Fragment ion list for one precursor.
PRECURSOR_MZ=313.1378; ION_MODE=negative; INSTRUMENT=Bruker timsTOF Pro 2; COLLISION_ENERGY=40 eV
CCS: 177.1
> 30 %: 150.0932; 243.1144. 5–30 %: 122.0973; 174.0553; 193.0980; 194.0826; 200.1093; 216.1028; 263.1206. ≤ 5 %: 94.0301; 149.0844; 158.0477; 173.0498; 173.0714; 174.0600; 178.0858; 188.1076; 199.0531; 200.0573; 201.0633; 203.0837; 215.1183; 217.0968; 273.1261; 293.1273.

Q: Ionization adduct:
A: [M-H]-
Q: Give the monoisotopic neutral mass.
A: 314.1442
Q: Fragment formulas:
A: 243.1144 C14H15N2O2-, 216.1028 C13H14NO2-, 122.0973 C8H12N-
Q: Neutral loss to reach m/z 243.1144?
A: CH4F2O
Q: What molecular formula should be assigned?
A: C15H20F2N2O3
Q: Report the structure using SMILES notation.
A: CC(C)Cc1cc(C(=O)N2CC(F)(F)CC2CO)cc(O)n1
